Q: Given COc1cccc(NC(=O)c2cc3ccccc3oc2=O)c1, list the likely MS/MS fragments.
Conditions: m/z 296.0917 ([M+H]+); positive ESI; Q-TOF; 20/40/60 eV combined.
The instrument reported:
75.0230	6	C6H3+
89.0389	16	C7H5+
101.0391	23	C8H5+
129.0392	3
145.0290	6	C9H5O2+
173.0240	100	C10H5O3+
235.0632	2	C15H9NO2+
278.0815	11	C17H12NO3+
296.0924	5	C17H14NO4+
